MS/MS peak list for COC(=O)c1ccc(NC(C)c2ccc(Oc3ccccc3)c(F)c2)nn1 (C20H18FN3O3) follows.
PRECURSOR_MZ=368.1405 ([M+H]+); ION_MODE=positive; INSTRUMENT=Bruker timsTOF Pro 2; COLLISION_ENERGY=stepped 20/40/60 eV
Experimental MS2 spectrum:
major, > 30 %: 122.035 [C5H4N3O+], 154.062, 215.087 [C14H12FO+], 368.141 [C20H19FN3O3+]. moderate, 5–30 %: 77.039 [C6H5+], 93.034 [C6H5O+], 94.040 [C4H4N3+], 109.045 [C7H6F+], 122.053 [C8H7F+], 159.061 [C11H8F+], 187.092 [C13H12F+], 336.115 [C19H15FN3O2+].
Collision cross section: 195.1
